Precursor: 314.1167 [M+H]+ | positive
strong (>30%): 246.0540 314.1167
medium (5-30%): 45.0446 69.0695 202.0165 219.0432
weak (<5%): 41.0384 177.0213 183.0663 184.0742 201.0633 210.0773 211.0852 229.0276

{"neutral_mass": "313.1094", "formula": "C16H16ClN5", "fragments": "246.0540 C11H9ClN5+; 210.0773 C11H8N5+; 69.0695 C5H9+", "smiles": "c1ccc(-n2ncc3c(NC4CCCC4)ncnc32)c(Cl)c1", "instrument": "Orbitrap ID-X", "collision_energy": "merged NCE 20/45/60"}
